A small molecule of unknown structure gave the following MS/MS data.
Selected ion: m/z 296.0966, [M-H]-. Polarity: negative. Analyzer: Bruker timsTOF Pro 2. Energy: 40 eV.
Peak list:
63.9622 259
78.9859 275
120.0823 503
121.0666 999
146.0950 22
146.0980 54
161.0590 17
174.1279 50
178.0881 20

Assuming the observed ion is [M-H]-, M is 296.0966 + 1.0073 = 297.1039 Da.
32 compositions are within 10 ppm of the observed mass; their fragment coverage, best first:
C14H19NO4S +1.3 ppm, 100%
C8H20N5O3PS +4.8 ppm, 100%
C12H18F3NO2S +9.6 ppm, 99%
C11H20FNO5S -2.5 ppm, 97%
Result: C14H19NO4S (+1.3 ppm, RDBE 6). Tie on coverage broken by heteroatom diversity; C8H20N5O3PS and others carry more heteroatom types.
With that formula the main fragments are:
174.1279 C12H16N-, loss of C2H2O4S
146.0980 C10H12N-, loss of C4H6O4S
121.0666 C8H9O-, loss of C6H9NO3S
120.0823 C8H10N-, loss of C6H8O4S
78.9859 CH3O2S-, loss of C13H15NO2
63.9622 O2S-, loss of C14H18NO2
Fragment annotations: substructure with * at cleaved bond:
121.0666 *Oc1ccc(C)cc1C
Confirmed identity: 2-(2,4-dimethylphenoxy)-N-(1,1-dioxo-1lambda6-thiolan-3-yl)acetamide, C14H19NO4S, Cc1ccc(OCC(=O)NC2CCS(=O)(=O)C2)c(C)c1
